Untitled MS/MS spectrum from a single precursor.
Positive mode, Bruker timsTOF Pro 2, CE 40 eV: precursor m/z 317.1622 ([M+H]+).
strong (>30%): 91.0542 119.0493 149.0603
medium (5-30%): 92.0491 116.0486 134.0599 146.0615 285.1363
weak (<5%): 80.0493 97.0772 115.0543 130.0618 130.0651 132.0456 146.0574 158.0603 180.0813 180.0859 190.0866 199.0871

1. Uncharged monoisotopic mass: 316.1535
2. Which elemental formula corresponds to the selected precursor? C16H21N4O3+
3. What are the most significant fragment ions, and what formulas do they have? 149.0603 C9H9O2+; 134.0599 C8H8NO+; 119.0493 C8H7O+; 92.0491 C6H6N+; 91.0542 C7H7+
4. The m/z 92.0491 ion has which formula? C6H6N+
5. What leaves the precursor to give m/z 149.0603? C7H12N4O
6. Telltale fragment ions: 91.0542 = benzyl/tropylium
7. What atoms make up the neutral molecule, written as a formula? C16H20N4O3
8. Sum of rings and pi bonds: 9
9. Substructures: amide, methoxy, benzene ring, pyrrolidine
10. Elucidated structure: c1(C(=O)N2CC(OC)C(c3c[nH]nn3)C2)ccccc1COC
